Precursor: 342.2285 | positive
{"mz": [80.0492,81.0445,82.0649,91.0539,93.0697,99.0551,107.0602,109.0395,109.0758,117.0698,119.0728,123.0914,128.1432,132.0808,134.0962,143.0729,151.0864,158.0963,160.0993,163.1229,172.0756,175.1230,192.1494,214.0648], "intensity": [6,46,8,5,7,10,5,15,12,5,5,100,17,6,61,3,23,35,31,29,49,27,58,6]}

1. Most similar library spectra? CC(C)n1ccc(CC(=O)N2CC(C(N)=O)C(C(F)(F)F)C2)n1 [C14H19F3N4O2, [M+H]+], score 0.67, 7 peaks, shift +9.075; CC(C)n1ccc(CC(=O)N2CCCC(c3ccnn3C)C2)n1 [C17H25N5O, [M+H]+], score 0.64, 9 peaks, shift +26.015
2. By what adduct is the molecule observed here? [M+H]+
3. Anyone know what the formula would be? C19H27N5O
4. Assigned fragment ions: 192.1494 C11H18N3+; 158.0963 C11H12N+; 134.0962 C9H12N+; 123.0914 C7H11N2+; 81.0445 C4H5N2+
5. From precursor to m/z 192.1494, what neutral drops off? C8H10N2O
6. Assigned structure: CC(C)n1ccc(CC(=O)N2CCc3nc(C(C)(C)C)ncc3C2)n1
7. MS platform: Orbitrap ID-X
8. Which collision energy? NCE 45%
